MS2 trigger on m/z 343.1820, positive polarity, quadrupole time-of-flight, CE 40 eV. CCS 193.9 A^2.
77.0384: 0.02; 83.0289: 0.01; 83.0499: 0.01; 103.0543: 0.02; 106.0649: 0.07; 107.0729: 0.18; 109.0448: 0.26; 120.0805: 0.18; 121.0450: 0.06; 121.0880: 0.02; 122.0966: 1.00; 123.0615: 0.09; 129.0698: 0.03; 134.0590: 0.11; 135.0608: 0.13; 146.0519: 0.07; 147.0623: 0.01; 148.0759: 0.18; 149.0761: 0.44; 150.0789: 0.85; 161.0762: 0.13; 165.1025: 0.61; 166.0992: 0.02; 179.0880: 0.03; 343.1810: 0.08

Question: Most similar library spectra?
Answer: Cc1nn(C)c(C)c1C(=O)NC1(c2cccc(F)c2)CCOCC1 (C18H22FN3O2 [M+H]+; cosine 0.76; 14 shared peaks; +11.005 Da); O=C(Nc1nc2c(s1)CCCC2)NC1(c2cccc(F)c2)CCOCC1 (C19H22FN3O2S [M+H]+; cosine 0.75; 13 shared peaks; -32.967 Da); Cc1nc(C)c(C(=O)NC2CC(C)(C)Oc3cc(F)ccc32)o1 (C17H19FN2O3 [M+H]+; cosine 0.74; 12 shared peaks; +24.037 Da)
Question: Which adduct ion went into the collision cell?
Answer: [M+H]+
Question: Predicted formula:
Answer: C20H23FN2O2
Question: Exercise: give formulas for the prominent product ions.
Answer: 165.1025 C9H13N2O+; 150.0789 C8H10N2O+; 149.0761 C10H10F+; 148.0759 C9H10NO+; 122.0966 C8H12N+; 120.0805 C8H10N+; 109.0448 C7H6F+; 107.0729 C7H9N+
Question: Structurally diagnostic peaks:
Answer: 109.0448 = fluorobenzyl
Question: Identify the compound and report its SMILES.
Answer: CN(C)c1cccc(C(=O)NC2(c3cccc(F)c3)CCOCC2)c1
